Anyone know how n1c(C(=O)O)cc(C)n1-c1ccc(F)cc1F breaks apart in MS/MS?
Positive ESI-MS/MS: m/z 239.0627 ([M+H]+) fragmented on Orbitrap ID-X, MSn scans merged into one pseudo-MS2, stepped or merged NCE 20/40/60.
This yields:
57.0134 9
74.0150 15
75.0040 22
75.0102 8
87.0103 15
100.0181 9
101.0259 8
124.0118 13
125.0196 72
130.0087 9
131.0165 18
132.0243 8
146.0399 18
150.0149 36
151.0227 77
152.0305 28
158.0273 34
166.0462 19
178.0336 100
239.0624 82
